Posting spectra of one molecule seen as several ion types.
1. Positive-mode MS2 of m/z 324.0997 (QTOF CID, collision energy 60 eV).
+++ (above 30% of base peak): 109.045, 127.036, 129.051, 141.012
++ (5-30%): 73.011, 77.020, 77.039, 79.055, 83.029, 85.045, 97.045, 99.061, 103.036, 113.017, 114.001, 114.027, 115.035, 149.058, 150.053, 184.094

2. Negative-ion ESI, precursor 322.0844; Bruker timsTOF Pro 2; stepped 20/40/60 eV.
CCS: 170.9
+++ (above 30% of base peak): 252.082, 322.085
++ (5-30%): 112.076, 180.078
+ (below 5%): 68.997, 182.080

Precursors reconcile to 323.0924 from 324.0997 as [M+H]+; 323.0917 from 322.0844 as [M-H]-.
Question: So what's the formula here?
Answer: C12H16F3N3O2S
Question: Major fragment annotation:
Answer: from the [M+H]+ precursor, 184.094 C7H13F3NO+, 150.053 C6H7F3N+, 141.012 C5H5N2OS+, 129.051 C7H7F2+, 77.020 C3H3F2+
Question: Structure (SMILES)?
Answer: Cc1cnc(NC(=O)N2CCC(C(O)C(F)(F)F)CC2)s1
